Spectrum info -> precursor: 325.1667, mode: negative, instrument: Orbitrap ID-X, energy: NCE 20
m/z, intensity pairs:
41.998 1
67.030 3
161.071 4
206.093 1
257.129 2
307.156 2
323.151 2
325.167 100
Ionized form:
[M-H]-
What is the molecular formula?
C18H22N4O2
Assigned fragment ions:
161.071 C9H9N2O-, 67.030 C3H3N2-
Structure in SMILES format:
O=C(NC1CC(Cn2cccn2)CC1O)c1ccnc2c1CCC2
